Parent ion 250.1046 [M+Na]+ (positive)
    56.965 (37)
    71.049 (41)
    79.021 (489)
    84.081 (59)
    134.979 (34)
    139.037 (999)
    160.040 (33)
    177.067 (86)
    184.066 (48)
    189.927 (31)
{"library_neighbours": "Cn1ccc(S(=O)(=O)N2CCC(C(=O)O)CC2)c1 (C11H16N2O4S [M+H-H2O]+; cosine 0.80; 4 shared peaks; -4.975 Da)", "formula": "C11H17NO4", "smiles": "O=C(O)C1CCCCN1C(=O)C1CCCO1", "name": "1-(oxolane-2-carbonyl)piperidine-2-carboxylic acid", "instrument": "Orbitrap ID-X", "collision_energy": "30% (normalized)"}
